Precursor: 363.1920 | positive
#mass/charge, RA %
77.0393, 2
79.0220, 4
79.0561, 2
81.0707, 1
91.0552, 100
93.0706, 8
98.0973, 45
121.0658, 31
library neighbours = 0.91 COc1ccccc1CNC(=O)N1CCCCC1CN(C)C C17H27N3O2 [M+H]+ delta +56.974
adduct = [M+H]+
neutral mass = 362.1842
candidate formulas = C11H28ClFN6O4 (+0.7 ppm), C19H26N2O5 (+1.5 ppm), C12H26F4N6S (-7.9 ppm); 57 CHNOPSFCl formulas within 10 ppm
formula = C19H26N2O5
fragments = 121.0658 C8H9O+; 98.0973 C6H12N+; 93.0706 C7H9+; 91.0552 C7H7+
diagnostic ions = 91.0552 = benzyl/tropylium; 77.0393 = phenyl
rdbe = 8
groups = carboxylic acid; amide; methoxy; benzene ring
smiles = C(C)(=O)N(CC(=O)O)C1CCCN(C(=O)Cc2ccccc2OC)CC1
instrument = Bruker timsTOF Pro 2
collision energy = 60 eV
ccs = 184.6
